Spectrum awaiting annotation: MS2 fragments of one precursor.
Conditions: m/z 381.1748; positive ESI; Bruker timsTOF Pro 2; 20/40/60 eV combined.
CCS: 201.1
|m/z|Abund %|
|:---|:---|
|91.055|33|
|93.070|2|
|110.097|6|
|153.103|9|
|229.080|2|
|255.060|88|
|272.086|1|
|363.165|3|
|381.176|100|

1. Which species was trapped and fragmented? [M+H]+
2. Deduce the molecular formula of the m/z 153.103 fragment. C8H13N2O+
3. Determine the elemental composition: C21H24N4OS
4. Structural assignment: c12cc(C(=O)NC3CC4CNC(C4)C3)sc1n(Cc1ccccc1)nc2C
